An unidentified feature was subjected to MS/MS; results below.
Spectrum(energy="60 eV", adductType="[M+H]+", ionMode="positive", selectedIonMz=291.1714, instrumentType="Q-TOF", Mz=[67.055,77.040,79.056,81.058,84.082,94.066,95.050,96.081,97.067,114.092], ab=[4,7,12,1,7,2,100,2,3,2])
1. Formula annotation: C16H22N2O3
2. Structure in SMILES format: CC(c1ccco1)N(C(=O)NC1CC2CCC1O2)C1CC1
